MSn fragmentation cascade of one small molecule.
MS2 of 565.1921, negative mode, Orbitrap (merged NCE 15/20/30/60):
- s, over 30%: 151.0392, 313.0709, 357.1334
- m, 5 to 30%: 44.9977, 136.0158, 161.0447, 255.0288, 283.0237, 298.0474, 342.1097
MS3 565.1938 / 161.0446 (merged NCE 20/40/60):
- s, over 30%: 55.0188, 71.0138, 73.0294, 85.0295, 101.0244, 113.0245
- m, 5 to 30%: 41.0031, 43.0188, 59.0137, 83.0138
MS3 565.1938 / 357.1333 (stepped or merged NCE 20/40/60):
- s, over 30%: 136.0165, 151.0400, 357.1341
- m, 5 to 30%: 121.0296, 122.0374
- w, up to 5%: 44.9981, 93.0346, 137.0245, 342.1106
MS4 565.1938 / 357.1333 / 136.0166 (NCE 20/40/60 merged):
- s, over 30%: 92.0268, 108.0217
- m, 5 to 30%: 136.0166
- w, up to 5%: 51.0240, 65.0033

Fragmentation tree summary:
C27H33O13-, minus C21H24O8 gives C6H9O5-
C27H33O13-, minus C7H12O7 gives C20H21O6-, minus C13H17O3 gives C7H4O3-
ADDUCT	[M+HCOO]-
FORMULA	C26H32O11
CLASS	Lignan glycosides
SMILES	COc1cc(C2OCC3C(c4ccc(OC5OC(CO)C(O)C(O)C5O)c(OC)c4)OCC23)ccc1O
NAME	Epipinoresinol-4'-O-|A-D-glucoside
